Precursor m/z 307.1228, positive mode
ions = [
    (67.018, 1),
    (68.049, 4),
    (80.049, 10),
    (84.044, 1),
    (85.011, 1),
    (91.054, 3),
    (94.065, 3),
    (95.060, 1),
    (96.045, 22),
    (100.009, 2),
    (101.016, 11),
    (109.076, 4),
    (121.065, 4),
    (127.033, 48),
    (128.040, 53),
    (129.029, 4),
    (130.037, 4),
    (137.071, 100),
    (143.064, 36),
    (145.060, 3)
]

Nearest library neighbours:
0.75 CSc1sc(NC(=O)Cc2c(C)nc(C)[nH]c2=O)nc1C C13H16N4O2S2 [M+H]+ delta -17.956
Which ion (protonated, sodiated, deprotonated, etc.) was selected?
[M+H]+
Possible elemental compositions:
C14H18N4O2S (+1.6 ppm), C11H16F6N2O (-3.8 ppm), C19H15FN2O (-4.3 ppm), C11H16F2N4O4 (+5.1 ppm), C8H21Cl2FN6O (+5.7 ppm); 42 CHNOPSFCl formulas within 10 ppm
Molecular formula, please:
C14H18N4O2S
Resolved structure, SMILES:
Cc1nc(C)c(CC(=O)Nc2nc(C(C)C)cs2)c(=O)[nH]1
What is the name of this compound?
2-(2,4-dimethyl-6-oxo-1,6-dihydropyrimidin-5-yl)-N-[4-(propan-2-yl)-1,3-thiazol-2-yl]acetamide
MS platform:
Bruker timsTOF Pro 2
Energy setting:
60 eV
CCS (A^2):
172.3
